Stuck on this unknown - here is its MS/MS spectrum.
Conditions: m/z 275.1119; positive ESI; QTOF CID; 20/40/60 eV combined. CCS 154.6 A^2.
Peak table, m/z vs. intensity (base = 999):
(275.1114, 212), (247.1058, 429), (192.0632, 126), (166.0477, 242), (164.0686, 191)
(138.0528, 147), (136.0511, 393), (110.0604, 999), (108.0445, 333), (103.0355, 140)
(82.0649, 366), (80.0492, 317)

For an [M+H]+ ion, the uncharged species has mass 275.1119 - 1.0073 = 274.1046 Da.
27 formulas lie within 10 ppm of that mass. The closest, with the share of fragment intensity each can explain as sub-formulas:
C11H13F3N4O +1.7 ppm, 100%
C9H10N10O +2.6 ppm, 96%
C8H14N6O5 +7.5 ppm, 96%
Consensus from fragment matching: C11H13F3N4O (+1.7 ppm error, RDBE 6).
Taking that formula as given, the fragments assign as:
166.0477 C6H7F3NO+, loss of C5H7N3
138.0528 C5H7F3N+, loss of C6H7N3O
136.0511 C6H6N3O+, loss of C5H8F3N
103.0355 C5H5F2+, loss of C6H9FN4O
82.0649 C5H8N+, loss of C6H6F3N3O
80.0492 C5H6N+, loss of C6H8F3N3O
Rough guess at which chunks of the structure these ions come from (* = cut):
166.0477 *C(=O)N1CCCC1C(F)(F)F
138.0528 *N1CCCC1C(F)(F)F
136.0511 *C(=O)c1cn(CC=C)nn1
This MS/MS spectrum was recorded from C=CCn1cc(C(=O)N2CCCC2C(F)(F)F)nn1, which has the formula C11H13F3N4O.
